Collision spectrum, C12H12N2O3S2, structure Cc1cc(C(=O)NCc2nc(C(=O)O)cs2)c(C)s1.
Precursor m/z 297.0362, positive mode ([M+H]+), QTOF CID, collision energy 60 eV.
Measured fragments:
65.0388 (7), 67.0548 (29), 70.9956 (18), 77.0391 (50), 78.0467 (29), 85.0111 (8), 111.0267 (93), 139.0214 (100)
